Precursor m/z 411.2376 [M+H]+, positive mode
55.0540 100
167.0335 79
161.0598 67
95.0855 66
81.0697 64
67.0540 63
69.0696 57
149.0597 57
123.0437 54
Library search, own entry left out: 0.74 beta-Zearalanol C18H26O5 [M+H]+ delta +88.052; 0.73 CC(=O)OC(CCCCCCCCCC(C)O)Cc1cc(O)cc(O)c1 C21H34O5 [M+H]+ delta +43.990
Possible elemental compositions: C22H34O7 (-0.3 ppm), C17H31N8O2P (-1.1 ppm), C19H26N10O (+3.0 ppm), C21H32F2N4S (-3.0 ppm), C23H30N4O3 (-3.6 ppm); 33 CHNOPSFCl formulas within 5 ppm
Suggest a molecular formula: C22H34O7
Formula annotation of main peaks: 167.0335 C8H7O4+; 161.0598 C10H9O2+; 95.0855 C7H11+; 81.0697 C6H9+; 55.0540 C4H7+
Compound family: Fatty Acyls / Fatty alcohols
To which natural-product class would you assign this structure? Shikimates and Phenylpropanoids; Phenolic acids (C6-C1)
What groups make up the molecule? carboxylic acid; ester; phenol; alcohol; benzene ring; long alkyl chain
Inferred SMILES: CC(=O)OC(CCCCCCCCCC(C)O)Cc1cc(O)cc(O)c1C(=O)O
Proper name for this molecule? 2-[(2R,12S)-2-acetyloxy-12-hydroxytridecyl]-4,6-dihydroxybenzoic acid
From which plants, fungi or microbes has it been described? Ononis viscosa
Instrument: Orbitrap ID-X
Which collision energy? NCE 60
